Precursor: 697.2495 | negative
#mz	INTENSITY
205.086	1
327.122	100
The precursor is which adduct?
[M-H]-
Provide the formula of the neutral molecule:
C36H42O14
Is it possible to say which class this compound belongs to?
Phenylpropanoids and polyketides > Diarylheptanoids > Linear diarylheptanoids
Annotation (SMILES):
COc1ccc(C=CC(=O)OCC2OC(OC(CCc3ccc(O)c(O)c3)CC(=O)CCc3ccc(O)c(O)c3)C(O)C(O)C2O)cc1OC
Instrument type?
Orbitrap ID-X
Which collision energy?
20% (normalized)
